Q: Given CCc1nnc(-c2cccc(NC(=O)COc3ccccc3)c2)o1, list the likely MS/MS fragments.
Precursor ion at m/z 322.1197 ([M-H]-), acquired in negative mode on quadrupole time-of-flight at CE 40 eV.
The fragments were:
93.035  1.00 = C6H5O- / 117.046  0.06 = C7H5N2- / 118.030  0.11 = C7H4NO- / 118.036  0.02 / 193.077  0.55 / 264.114  0.05 = C16H14N3O-
